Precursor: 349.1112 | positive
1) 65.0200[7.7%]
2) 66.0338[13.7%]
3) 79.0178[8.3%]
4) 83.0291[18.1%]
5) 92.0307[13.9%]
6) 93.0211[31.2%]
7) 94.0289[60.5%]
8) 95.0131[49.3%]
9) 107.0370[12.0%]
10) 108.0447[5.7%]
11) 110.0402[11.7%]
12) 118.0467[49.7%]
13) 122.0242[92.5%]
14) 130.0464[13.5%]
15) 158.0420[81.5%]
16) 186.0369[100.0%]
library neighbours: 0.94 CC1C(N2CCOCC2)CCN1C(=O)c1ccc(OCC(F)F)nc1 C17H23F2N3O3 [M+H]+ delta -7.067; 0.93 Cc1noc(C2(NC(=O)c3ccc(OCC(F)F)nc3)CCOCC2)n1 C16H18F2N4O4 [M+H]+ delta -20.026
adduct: [M+H]+
formula: C16H14F2N4O3
precursor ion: C16H15F2N4O3+
fragments: 186.0369 C8H6F2NO2+, 158.0420 C7H6F2NO+, 122.0242 C6H4NO2+
rdbe: 11
smiles: Cn1nc(-c2ccco2)cc1NC(=O)c1ccc(OCC(F)F)nc1
instrument: Bruker timsTOF Pro 2
collision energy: 60 eV
ccs: 187.0
